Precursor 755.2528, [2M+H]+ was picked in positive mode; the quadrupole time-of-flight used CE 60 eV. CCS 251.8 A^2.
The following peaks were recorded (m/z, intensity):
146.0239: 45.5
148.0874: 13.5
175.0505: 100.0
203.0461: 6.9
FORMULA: C18H15N7O3
SMILES: Cc1ccc(NC(=O)Cn2c(=O)[nH]c3ccccc3c2=O)cc1-n1cnnn1
